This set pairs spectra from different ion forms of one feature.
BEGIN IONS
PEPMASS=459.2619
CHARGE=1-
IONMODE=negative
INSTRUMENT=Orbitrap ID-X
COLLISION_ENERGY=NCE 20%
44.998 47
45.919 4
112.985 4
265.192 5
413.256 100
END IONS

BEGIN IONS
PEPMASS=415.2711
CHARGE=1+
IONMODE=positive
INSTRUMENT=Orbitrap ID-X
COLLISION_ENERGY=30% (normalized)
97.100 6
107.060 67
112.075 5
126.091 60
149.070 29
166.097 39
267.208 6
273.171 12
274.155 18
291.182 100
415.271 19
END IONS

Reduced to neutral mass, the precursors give 414.2637 from 459.2619 as [M+HCOO]-; 414.2638 from 415.2711 as [M+H]+.
1. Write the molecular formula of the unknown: C23H34N4O3
2. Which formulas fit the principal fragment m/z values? from the [M+HCOO]- precursor, 413.256 C23H33N4O3-; 265.192 C15H25N2O2-
3. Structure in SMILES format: CC(=O)Nc1ccc(CNC(=O)C2CCC(NC(=O)CC3CCCCC3)CC2)cn1
